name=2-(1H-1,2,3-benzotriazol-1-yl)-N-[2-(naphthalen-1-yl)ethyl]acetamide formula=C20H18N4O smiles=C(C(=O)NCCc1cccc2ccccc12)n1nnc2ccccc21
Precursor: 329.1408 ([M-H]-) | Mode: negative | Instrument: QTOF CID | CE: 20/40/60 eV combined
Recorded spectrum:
m/z: 77.040, 90.035, 104.051, 118.041, 132.057, 141.071, 329.142
norm. int.: 96, 3, 84, 38, 18, 27, 100
CCS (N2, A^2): 182.9
